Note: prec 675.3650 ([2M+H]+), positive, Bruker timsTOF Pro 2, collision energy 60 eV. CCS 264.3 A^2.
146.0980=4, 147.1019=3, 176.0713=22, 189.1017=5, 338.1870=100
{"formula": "C20H23N3O2", "precursor_ion": "C40H47N6O4+", "fragments": "338.1870 C20H24N3O2+, 189.1017 C11H13N2O+, 176.0713 C10H10NO2+", "groups": "amide; pyridine; piperidine", "smiles": "O=C(c1cc(=O)[nH]c2c1CCCC2)N1CCCC(c2ccccn2)C1"}
